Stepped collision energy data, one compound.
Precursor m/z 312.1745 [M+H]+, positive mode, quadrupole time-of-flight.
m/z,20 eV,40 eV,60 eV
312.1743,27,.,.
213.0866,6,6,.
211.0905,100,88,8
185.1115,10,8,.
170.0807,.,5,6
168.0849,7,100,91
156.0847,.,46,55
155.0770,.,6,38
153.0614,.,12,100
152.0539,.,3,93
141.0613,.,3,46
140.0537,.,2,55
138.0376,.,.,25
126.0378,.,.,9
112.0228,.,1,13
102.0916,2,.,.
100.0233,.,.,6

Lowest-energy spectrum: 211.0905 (C10H15N2OS+) on top. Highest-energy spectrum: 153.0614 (C8H11NS+) on top.
Fragments	211.0905 C10H15N2OS+; 168.0849 C9H14NS+; 156.0847 C8H14NS+; 155.0770 C8H13NS+; 153.0614 C8H11NS+; 152.0539 C8H10NS+; 141.0613 C7H11NS+; 140.0537 C7H10NS+
Formula	C15H25N3O2S
Smiles	CC(C)(C)c1csc(CCNC(=O)NC2CCOCC2)n1
